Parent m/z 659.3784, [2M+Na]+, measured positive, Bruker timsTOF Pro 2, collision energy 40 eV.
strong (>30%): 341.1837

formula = C18H26N2O3
precursor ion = C36H52N4NaO6+
